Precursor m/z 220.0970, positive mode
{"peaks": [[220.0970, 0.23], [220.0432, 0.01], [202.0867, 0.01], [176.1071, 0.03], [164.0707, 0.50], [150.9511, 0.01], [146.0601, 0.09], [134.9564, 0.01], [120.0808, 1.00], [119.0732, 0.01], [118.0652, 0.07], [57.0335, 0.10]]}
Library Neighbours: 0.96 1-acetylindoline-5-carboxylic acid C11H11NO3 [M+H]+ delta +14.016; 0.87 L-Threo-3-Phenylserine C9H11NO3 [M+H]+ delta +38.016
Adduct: [M+H]+
Candidate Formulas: C12H13NO3 (+0.8 ppm), C9H14FNO4 (-4.4 ppm), C7H14ClN5O (+4.7 ppm); 4 CHNOPSFCl formulas within 5 ppm
Formula: C12H13NO3
Smiles: CCC(=O)N1CCc2cc(C(=O)O)ccc21
Name: 1-Propionylindoline-5-carboxylic acid
Instrument: Orbitrap ID-X
Collision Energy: NCE 30%
